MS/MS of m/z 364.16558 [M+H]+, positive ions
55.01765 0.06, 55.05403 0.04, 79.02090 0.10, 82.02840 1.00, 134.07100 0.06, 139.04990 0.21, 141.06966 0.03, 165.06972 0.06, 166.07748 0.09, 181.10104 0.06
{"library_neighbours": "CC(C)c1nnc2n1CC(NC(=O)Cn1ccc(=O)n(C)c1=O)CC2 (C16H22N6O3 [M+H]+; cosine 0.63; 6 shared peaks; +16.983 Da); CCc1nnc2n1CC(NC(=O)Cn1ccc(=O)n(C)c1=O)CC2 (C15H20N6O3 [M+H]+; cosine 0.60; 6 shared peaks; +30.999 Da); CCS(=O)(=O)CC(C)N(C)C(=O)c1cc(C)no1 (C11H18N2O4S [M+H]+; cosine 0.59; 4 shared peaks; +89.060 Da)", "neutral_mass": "363.1583", "formula": "C21H21N3O3", "fragments": "181.10104 C14H13+, 166.07748 C13H10+, 165.06972 C13H9+, 139.04990 C6H7N2O2+, 82.02840 C4H4NO+", "smiles": "Cn1c(=O)ccn(CC(=O)N2CCCC2c2cccc3ccccc23)c1=O", "instrument": "Orbitrap ID-X", "collision_energy": "NCE 60"}
